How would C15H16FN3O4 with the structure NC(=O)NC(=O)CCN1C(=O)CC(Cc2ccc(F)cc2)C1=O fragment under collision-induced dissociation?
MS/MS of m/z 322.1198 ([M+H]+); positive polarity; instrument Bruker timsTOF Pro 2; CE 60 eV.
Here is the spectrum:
(83.0312, 58), (109.0450, 49), (125.0404, 35), (163.0562, 100), (163.0721, 34)
(182.0913, 4)
